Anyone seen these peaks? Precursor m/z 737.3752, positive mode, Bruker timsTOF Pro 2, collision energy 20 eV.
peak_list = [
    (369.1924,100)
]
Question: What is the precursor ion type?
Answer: [2M+H]+
Question: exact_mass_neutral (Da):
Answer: 368.1848
Question: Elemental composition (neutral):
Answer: C20H24N4O3
Question: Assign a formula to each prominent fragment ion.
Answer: 369.1924 C20H25N4O3+
